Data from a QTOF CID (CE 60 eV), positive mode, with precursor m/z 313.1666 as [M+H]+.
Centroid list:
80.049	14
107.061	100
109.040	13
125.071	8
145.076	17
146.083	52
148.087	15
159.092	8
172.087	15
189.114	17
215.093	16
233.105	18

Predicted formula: C17H20N4O2
Record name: [1,1'-bi(cyclopropane)]-1-yl 1-(4,6-dimethylpyrimidin-2-yl)-3-methyl-1H-pyrazole-4-carboxylate
Q: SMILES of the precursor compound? Cc1cc(C)nc(-n2cc(C(=O)OC3(C4CC4)CC3)c(C)n2)n1
